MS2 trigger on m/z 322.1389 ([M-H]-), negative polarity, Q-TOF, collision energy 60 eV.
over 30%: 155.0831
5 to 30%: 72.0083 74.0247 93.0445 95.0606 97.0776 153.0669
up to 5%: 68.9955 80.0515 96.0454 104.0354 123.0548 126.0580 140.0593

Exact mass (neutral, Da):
323.1457
What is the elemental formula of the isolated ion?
C13H19F3N3O3-
Q: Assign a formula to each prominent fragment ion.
155.0831 C7H11N2O2-, 153.0669 C7H9N2O2-, 97.0776 C5H9N2-, 95.0606 C5H7N2-, 74.0247 C2H4NO2-
m/z 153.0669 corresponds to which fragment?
C7H9N2O2-
The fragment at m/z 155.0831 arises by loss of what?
C6H8F3NO
Based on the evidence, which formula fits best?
C13H20F3N3O3
In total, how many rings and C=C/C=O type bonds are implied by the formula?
4
Annotated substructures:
lactam, urea, piperidine, morpholine, trifluoromethyl
Propose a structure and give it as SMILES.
CC(C)C(NC(=O)N1CCC2OCC(=O)NC2C1)C(F)(F)F
